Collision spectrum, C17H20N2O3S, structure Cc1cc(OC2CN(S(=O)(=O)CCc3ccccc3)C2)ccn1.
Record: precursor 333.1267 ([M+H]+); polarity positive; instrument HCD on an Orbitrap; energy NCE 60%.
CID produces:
M/Z	79.054	95.049	103.054	105.070	110.060
intensity	0.07	0.02	0.05	1.00	0.06
